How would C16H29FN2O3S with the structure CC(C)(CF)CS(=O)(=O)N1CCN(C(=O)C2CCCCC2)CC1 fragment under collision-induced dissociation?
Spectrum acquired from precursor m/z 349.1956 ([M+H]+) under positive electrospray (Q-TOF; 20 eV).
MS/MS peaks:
tall [> 30 %]:
239.1228 [C9H20FN2O2S+]; 349.1961 [C16H30FN2O3S+]; 83.0859 [C6H11+]
medium [5–30 %]:
111.0813 [C7H11O+]; 241.1195
short [≤ 5 %]:
237.1073 [C9H18FN2O2S+]
